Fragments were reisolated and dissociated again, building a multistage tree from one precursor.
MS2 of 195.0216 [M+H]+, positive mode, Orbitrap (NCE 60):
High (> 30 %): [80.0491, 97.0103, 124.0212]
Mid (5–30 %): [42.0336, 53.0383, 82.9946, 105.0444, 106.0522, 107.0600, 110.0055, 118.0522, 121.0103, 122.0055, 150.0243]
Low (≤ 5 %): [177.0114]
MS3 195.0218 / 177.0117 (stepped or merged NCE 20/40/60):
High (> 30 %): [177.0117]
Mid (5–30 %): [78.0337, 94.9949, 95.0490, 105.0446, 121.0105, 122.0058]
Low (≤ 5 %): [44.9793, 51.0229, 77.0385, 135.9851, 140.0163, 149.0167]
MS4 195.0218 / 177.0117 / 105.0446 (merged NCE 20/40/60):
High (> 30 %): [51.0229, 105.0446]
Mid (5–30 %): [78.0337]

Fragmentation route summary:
C8H7N2O2S+, minus H2O gives C8H5N2OS+
What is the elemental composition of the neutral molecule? C8H6N2O2S. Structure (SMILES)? O=C(O)c1ccc(-c2ccn[nH]2)s1.
